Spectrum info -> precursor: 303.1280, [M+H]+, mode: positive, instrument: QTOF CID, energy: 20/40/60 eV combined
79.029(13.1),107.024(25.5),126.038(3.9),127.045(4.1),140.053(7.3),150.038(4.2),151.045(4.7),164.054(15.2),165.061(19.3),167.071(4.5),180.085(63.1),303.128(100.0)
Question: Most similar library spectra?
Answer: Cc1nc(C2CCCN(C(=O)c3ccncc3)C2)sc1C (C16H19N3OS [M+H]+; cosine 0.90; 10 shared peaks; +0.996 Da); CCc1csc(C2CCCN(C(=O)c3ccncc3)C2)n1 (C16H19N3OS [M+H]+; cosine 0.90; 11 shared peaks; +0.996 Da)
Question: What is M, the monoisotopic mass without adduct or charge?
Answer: 302.1201
Question: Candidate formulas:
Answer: C11H21ClF2N2O3 (-0.5 ppm), C15H18N4OS (+2.0 ppm), C11H23FO6S (+2.6 ppm); 40 CHNOPSFCl formulas within 10 ppm
Question: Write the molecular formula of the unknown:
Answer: C15H18N4OS
Question: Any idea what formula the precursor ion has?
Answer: C15H19N4OS+
Question: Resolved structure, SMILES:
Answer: CCc1csc(C2CCCN(C(=O)c3cncnc3)C2)n1
